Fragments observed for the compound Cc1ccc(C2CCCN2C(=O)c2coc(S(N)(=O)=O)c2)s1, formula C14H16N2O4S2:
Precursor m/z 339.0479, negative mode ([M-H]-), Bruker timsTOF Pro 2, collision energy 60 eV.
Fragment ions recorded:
m/z, relative abundance
77.965, 100
97.012, 16
63.963, 7
166.071, 6
137.044, 5
68.998, 3
135.026, 3
79.981, 3
CCS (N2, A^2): 182.6
